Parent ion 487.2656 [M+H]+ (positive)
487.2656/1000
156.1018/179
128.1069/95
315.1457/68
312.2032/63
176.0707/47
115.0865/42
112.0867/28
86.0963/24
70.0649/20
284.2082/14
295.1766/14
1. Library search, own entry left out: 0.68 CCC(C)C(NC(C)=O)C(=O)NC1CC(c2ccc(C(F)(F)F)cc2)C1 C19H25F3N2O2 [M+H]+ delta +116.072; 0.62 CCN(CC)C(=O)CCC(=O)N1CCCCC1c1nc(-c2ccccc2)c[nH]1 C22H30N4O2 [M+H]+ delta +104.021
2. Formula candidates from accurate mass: C24H34N6O5 (-1.5 ppm), C23H45F2O2PS2 (+3.4 ppm), C27H36ClFN4O (+4.4 ppm); 86 CHNOPSFCl formulas within 5 ppm
3. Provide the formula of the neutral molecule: C24H34N6O5
4. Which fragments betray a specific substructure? 86.0963 = leucine/isoleucine immonium
5. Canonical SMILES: CC(=O)NC(CC(C)C)C(=O)NC(CCCN=C(N)N)C(=O)Nc1ccc2c(C)cc(=O)oc2c1
6. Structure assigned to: Ac-Leu-Arg-AMC
7. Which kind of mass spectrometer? Orbitrap ID-X
8. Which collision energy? 20% (normalized)
